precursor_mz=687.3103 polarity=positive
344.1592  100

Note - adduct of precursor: [2M+H]+
neutral_monoisotopic_mass: 343.1508
Chemical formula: C16H20F3N3O2
MS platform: Bruker timsTOF Pro 2
Collision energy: 20 eV
CCS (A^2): 245.8
